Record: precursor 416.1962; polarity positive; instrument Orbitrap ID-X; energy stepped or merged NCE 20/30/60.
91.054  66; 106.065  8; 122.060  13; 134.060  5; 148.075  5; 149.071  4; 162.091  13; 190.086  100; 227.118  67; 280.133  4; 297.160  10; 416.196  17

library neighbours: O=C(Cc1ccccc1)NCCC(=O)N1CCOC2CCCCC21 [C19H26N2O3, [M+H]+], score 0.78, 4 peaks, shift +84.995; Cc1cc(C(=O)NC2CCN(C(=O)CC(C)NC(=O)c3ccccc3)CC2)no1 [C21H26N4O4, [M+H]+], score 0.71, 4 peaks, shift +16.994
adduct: [M+H]+
formula: C25H25N3O3
fragments: 227.118 C14H15N2O+, 190.086 C11H12NO2+, 91.054 C7H7+
diagnostic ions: 91.054 = benzyl/tropylium
smiles: COc1ccc(N2CC(NC(=O)N(Cc3ccccc3)c3ccccc3)CC2=O)cc1
